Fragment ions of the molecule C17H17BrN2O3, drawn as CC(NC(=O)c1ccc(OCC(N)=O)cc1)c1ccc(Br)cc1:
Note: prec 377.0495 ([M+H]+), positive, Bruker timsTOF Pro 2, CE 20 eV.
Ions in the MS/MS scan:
strong (30-100%): 195.077 [C9H11N2O3+] 182.981 [C8H8Br+]
medium (5-30%): 377.050 [C17H18BrN2O3+] 150.056 [C8H8NO2+]
weak (0-5%): 178.050 [C9H8NO3+] 138.055 [C7H8NO2+]
Ion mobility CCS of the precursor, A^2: 188.6
